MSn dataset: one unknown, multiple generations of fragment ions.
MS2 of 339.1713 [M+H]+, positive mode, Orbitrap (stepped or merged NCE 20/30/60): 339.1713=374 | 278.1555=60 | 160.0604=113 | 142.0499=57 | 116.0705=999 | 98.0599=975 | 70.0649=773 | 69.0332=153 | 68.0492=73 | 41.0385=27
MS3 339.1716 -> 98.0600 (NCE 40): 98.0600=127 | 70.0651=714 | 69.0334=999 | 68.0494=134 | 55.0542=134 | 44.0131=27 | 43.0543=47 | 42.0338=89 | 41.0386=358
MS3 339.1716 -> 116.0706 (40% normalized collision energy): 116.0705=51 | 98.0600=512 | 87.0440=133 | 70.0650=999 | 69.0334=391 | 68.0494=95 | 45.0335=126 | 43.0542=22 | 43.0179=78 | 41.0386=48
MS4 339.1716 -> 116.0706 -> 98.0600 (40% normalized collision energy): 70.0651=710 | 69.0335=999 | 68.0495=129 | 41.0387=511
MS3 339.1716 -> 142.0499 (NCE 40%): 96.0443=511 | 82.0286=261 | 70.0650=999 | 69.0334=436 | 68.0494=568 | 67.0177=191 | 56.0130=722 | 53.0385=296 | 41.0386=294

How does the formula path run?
C17H24FN2O4+ -(C12H16FNO3)-> C5H8NO+
C17H24FN2O4+ -(C12H14FNO2)-> C5H10NO2+ -(H2O)-> C5H8NO+
C17H24FN2O4+ -(C11H16FNO)-> C6H8NO3+
Identify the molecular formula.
C17H23FN2O4
Resolved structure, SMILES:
CC(C)CCOc1ccc(NC(=O)N2CCC(C(=O)O)C2)cc1F
